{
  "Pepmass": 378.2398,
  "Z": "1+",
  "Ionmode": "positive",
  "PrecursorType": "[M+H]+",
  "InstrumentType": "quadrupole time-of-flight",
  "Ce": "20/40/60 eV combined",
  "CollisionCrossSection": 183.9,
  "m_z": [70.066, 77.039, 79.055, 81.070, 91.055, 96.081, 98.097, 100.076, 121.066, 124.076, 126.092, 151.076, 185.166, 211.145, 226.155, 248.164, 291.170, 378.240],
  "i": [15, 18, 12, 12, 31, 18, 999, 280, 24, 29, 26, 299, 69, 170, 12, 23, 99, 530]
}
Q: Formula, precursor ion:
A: C20H32N3O4+
Q: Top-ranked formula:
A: C20H31N3O4
Q: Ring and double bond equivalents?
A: 7
Q: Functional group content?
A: methoxy; tertiary amine; urea; benzene ring; piperidine; morpholine
Q: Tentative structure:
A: COc1cc(CNC(=O)N2CCC(CN3CCOCC3)CC2)cc(OC)c1
